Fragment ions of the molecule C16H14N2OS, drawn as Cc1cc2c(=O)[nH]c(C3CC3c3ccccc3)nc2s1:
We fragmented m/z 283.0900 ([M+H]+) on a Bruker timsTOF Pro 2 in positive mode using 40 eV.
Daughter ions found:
**dominant (>30%)** 91.055 [C7H7+], 152.017, 179.028 [C8H7N2OS+]
**intermediate (5-30%)** 117.071 [C9H9+], 140.017, 205.044 [C10H9N2OS+], 283.091 [C16H15N2OS+]
**minor (<5%)** 112.023, 115.055 [C9H7+], 124.022, 149.018 [C7H5N2S+], 150.002 [C7H4NOS+]
Collision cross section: 159.6
